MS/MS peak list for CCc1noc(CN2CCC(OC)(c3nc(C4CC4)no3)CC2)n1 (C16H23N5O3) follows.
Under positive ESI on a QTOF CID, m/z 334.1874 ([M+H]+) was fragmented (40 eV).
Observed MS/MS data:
intense (30-100%) at m/z 163.087,204.114,206.129,236.140.
moderate (5-30%) at m/z 82.065,95.060,110.060,123.056,126.092.
faint (0-5%) at m/z 83.049,94.065,176.118.
Collision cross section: 186.2
